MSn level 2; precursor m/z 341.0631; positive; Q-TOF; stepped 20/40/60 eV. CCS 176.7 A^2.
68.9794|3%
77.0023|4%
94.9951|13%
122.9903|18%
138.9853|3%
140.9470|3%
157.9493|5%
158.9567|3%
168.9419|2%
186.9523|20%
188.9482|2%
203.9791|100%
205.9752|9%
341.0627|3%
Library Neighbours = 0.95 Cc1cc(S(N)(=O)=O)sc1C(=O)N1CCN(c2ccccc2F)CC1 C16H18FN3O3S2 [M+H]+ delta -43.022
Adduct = [M+H]+
Neutral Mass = 340.0551
Formula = C14H16N2O4S2
Precursor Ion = C14H17N2O4S2+
Smiles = CCOc1ccccc1NC(=O)c1sc(S(N)(=O)=O)cc1C
Name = N-(2-ethoxyphenyl)-3-methyl-5-sulfamoylthiophene-2-carboxamide
